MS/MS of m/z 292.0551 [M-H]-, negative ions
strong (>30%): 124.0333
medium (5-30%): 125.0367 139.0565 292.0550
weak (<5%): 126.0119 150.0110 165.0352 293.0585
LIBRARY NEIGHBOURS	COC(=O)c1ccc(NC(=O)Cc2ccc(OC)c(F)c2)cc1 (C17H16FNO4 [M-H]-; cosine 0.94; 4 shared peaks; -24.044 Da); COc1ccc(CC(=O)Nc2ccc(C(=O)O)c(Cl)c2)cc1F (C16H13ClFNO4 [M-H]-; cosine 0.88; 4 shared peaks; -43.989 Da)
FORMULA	C15H13ClFNO2
PRECURSOR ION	C15H12ClFNO2-
FRAGMENTS	139.0565 C8H8FO-
SMILES	COc1ccc(CC(=O)Nc2cccc(Cl)c2)cc1F
INSTRUMENT	Bruker timsTOF Pro 2
COLLISION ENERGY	20/40/60 eV combined
CCS	169.9
